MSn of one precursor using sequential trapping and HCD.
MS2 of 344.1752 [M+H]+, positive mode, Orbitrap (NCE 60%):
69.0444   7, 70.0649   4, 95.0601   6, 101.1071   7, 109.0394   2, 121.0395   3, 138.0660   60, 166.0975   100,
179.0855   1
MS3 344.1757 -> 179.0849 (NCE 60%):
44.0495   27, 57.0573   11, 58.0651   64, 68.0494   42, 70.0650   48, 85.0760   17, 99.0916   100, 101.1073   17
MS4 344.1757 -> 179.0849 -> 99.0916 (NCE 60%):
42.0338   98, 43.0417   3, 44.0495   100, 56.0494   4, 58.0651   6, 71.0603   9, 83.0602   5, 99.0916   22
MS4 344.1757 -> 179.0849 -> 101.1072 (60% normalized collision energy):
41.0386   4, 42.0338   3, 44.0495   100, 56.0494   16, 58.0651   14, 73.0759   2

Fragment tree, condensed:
C14H26N5O3S+ -(C8H11N3O)-> C6H15N2O2S+ -(CH4O2S)-> C5H11N2+
C14H26N5O3S+ -(C8H11N3O)-> C6H15N2O2S+ -(CH2O2S)-> C5H13N2+
- Assigned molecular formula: C14H25N5O3S
- Which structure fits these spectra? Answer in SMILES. CCn1nc(C)c(NC(=O)N2CCCN(S(C)(=O)=O)CC2)c1C
